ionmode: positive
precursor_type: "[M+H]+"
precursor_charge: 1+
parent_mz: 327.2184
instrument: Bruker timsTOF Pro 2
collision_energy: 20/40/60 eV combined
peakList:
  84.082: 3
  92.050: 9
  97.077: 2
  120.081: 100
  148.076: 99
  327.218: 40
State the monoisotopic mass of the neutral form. 326.2107
Which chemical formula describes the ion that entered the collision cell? C19H27N4O+
Assign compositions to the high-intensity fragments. 148.076 C9H10NO+; 120.081 C8H10N+; 92.050 C6H6N+
Composition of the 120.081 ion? C8H10N+
Assign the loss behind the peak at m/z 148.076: C10H17N3
Substructure-indicative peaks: 84.082 = tetrahydropyridinium (piperidine type)
Formula: C19H26N4O
Degree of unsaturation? 9
Contained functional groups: amide; pyridine; piperidine; imidazole
Which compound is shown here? 1-[3-(2-ethyl-1H-imidazol-1-yl)piperidin-1-yl]-4-(pyridin-2-yl)butan-1-one
Deduced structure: CCc1nccn1C1CCCN(C(=O)CCCc2ccccn2)C1
